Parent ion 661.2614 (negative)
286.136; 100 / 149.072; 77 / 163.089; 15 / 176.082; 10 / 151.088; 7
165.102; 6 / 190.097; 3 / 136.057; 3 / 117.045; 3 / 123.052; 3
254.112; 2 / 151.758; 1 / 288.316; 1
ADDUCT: [2M-H]-
FORMULA: C17H18FN3O3
FRAGMENTS: 286.136 C16H17FN3O-; 190.097 C10H12N3O-; 176.082 C9H10N3O-; 165.102 C9H13N2O-; 151.088 C8H11N2O-; 149.072 C8H9N2O-; 136.057 C8H7FN-
SMILES: COCc1ncc2c(n1)CCN(C(C(=O)O)c1ccc(F)cc1)C2
INSTRUMENT: Bruker timsTOF Pro 2
COLLISION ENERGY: 60 eV
CCS: 263.5
